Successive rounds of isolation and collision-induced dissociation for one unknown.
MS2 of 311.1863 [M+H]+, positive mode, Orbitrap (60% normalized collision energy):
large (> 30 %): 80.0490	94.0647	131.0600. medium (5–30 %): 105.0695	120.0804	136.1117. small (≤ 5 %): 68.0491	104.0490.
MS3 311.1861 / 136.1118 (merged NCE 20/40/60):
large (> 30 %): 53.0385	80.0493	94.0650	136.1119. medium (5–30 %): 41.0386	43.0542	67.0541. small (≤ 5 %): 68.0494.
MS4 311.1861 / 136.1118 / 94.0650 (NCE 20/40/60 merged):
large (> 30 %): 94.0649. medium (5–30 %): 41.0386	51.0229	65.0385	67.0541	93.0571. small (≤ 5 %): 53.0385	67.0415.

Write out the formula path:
C18H23N4O+, minus C9H9N3O gives C9H14N+, minus C3H6 gives C6H8N+
Which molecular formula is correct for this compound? C18H22N4O
Compound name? N-(1H-benzimidazol-2-ylmethyl)-4-methyl-2-(1H-pyrrol-1-yl)pentanamide
In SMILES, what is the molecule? CC(C)CC(C(=O)NCc1nc2ccccc2[nH]1)n1cccc1
